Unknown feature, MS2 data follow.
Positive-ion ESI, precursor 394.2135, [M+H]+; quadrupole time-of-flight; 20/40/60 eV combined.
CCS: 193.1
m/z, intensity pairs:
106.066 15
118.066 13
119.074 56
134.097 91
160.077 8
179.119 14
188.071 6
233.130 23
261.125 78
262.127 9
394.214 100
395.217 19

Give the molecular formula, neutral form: C23H27N3O3. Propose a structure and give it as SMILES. CCc1ccccc1N1CC(C(=O)Nc2ccc(CC(=O)N(C)C)cc2)CC1=O.
